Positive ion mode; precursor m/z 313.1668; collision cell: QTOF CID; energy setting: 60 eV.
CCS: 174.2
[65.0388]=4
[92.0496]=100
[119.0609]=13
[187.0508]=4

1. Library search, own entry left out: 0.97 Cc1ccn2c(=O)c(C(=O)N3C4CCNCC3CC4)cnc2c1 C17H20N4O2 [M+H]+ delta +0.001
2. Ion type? [M+H]+
3. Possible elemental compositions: C14H29FO2S2 (+0.7 ppm), C17H20N4O2 (+2.9 ppm), C16H25ClN2O2 (-3.0 ppm); 31 CHNOPSFCl formulas within 10 ppm
4. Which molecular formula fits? C17H20N4O2
5. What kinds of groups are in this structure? amide, secondary amine, pyridine, pyrrolidine, pyrimidine
6. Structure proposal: Cc1ccc2ncc(C(=O)N3CCC4CCC(C3)N4)c(=O)n2c1
